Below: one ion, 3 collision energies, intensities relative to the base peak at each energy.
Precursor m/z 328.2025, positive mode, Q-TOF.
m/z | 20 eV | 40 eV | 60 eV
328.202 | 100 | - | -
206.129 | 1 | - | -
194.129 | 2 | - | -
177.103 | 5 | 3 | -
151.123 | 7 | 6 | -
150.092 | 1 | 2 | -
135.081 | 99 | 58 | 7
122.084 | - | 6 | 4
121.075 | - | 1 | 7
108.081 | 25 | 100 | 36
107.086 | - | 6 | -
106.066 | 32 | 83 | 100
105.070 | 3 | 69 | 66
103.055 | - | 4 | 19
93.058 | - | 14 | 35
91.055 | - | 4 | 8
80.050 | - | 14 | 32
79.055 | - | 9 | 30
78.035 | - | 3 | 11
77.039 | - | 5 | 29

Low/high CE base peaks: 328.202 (C19H26N3O2+) / 106.066 (C7H8N+).
{"adduct": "[M+H]+", "fragments": "135.081 C9H11O+, 108.081 C7H10N+, 106.066 C7H8N+, 105.070 C8H9+, 103.055 C8H7+, 93.058 C6H7N+, 80.050 C5H6N+, 79.055 C6H7+", "formula": "C19H25N3O2", "smiles": "c1(C(C)N(CC)C(=O)NCc2ccc(C)cc2OC)cccnc1", "name": "3-ethyl-1-[(2-methoxy-4-methylphenyl)methyl]-3-[1-(pyridin-3-yl)ethyl]urea"}
